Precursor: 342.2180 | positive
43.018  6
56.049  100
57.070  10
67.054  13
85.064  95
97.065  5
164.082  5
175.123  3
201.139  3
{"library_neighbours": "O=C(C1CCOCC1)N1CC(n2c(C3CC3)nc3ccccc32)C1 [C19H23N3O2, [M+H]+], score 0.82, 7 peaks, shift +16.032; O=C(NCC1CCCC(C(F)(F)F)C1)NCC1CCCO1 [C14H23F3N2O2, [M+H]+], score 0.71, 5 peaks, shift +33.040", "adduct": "[M+H]+", "formula": "C20H27N3O2", "diagnostic_ions": "57.070 = butyl cation", "smiles": "O1CCCCC1C(=O)N1CC(n2c(C(C)(C)C)nc3ccccc32)C1", "instrument": "Orbitrap ID-X", "collision_energy": "NCE 60"}
